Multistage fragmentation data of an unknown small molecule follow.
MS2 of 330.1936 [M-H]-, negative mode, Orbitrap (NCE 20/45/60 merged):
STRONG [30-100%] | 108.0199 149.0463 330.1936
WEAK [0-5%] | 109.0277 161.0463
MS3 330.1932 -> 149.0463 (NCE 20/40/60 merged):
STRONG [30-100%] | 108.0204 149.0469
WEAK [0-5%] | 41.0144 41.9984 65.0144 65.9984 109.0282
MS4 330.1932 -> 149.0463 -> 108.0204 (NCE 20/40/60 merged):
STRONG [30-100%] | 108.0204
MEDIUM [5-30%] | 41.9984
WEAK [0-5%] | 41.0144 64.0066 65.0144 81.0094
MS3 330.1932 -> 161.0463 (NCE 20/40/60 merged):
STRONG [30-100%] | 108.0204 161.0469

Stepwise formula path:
C17H24N5O2- -(C11H19NO)-> C6H5N4O- -(C2H3N)-> C4H2N3O-
C17H24N5O2- -(C10H19NO)-> C7H5N4O-
1. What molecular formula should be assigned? C17H25N5O2
2. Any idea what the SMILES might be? CC(C)C1CCC(C(=O)NCCc2nnc3c(=O)[nH]ccn23)CC1
